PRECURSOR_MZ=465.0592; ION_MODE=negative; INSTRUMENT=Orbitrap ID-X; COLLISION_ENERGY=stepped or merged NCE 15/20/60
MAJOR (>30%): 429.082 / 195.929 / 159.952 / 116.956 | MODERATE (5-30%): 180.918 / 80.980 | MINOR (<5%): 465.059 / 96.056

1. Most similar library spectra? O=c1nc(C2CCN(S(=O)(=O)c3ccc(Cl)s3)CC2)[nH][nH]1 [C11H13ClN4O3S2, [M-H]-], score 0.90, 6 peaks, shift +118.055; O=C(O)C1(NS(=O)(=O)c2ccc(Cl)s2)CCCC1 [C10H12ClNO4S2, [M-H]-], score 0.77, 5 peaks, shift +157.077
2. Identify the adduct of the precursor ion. [M+Cl]-
3. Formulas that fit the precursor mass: C17H23ClN4O3S2 (-0.5 ppm), C15H25ClFN2O5PS (+0.8 ppm), C14H27Cl2F2O6P (+1.8 ppm), C15H19F4N2O6P (-4.4 ppm); 154 CHNOPSFCl formulas within 5 ppm
4. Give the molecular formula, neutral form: C17H23ClN4O3S2
5. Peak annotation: 429.082 C17H22ClN4O3S2-, 195.929 C4H3ClNO2S2-, 116.956 C4H2ClS-, 96.056 C4H6N3-, 80.980 C4HS-
6. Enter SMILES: Cc1cc(NC(=O)C2CCN(S(=O)(=O)c3ccc(Cl)s3)CC2)n(C(C)C)n1
